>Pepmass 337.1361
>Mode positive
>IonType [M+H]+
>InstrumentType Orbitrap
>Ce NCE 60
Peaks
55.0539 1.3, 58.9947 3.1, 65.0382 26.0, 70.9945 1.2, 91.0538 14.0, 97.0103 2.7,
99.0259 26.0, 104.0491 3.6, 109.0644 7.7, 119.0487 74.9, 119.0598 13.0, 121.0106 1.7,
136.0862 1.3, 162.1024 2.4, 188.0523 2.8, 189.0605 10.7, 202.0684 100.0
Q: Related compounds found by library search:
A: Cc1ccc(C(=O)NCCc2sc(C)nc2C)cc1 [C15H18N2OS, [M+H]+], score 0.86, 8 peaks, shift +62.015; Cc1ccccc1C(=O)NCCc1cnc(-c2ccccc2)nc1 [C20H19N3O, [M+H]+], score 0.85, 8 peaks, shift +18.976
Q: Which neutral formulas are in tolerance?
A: C18H22FO3P (-0.7 ppm), C20H20N2OS (-2.4 ppm), C14H25ClN2O3S (+4.1 ppm), C16H23ClF2O3 (-4.6 ppm); 32 CHNOPSFCl formulas within 5 ppm
Q: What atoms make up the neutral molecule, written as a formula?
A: C20H20N2OS
Q: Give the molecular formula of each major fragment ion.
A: 202.0684 C12H12NS+, 189.0605 C11H11NS+, 119.0487 C8H7O+, 104.0491 C7H6N+, 91.0538 C7H7+
Q: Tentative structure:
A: c1ccc(-c2nc(C)c(CCNC(=O)c3ccc(C)cc3)s2)cc1
